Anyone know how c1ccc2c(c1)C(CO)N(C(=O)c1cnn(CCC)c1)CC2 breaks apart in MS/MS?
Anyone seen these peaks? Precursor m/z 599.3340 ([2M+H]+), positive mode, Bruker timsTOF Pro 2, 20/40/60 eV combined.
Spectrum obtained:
(95.0247,6)
(129.0662,5)
(132.0755,3)
(137.0717,74)
(146.0965,43)
(162.0905,4)
(282.1642,2)
(300.1707,100)
